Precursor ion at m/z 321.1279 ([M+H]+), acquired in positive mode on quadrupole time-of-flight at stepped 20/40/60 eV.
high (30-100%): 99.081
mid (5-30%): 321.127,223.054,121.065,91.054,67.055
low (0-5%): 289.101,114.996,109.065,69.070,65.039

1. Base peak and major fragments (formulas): 223.054 C10H11N2O2S+; 121.065 C8H9O+; 99.081 C6H11O+; 91.054 C7H7+; 67.055 C5H7+
2. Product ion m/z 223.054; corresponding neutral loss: C6H10O
3. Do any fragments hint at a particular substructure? 91.054 = benzyl/tropylium
4. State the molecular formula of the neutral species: C16H20N2O3S
5. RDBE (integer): 8
6. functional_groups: methoxy; thioether; benzene ring
7. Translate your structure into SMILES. COc1ccccc1Cc1nnc(SC2CCCC2OC)o1
